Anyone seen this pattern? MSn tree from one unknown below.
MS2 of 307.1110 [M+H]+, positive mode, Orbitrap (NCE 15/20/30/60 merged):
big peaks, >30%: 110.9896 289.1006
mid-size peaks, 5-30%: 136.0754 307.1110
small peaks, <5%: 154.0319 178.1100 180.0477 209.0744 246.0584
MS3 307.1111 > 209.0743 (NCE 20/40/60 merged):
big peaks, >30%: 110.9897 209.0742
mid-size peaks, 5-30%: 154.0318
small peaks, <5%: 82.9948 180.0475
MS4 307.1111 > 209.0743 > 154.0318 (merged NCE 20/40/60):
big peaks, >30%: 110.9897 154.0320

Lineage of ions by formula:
C15H19N2O3S+ -(C5H6O2)-> C10H13N2OS+ -(C3H5N)-> C7H8NOS+
Determine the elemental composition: C15H18N2O3S
Candidate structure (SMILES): O=C(c1cccs1)N1CCN(CC(O)c2ccco2)CC1
